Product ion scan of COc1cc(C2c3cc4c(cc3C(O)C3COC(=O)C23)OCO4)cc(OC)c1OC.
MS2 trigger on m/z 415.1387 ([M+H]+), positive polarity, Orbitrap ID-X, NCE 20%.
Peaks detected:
Large (over 30%): [185.0597 [C12H9O2+]]
Medium (5 to 30%): [229.0497 [C13H9O4+],247.0598 [C13H11O5+]]
Small (up to 5%): [119.0854]
